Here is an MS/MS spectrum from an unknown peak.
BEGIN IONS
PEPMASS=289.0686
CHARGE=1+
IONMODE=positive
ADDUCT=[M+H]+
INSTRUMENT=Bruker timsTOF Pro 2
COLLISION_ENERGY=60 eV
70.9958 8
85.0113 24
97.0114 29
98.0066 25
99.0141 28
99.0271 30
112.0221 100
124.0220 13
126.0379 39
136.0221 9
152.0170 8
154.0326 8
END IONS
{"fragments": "126.0379 C6H8NS+; 112.0221 C5H6NS+; 97.0114 C5H5S+", "formula": "C11H16N2O3S2", "groups": "amide, sulfone, thiazole", "name": "5-(3-methanesulfonylazetidine-1-carbonyl)-4-(propan-2-yl)-1,3-thiazole", "smiles": "n1csc(C(=O)N2CC(S(C)(=O)=O)C2)c1C(C)C"}
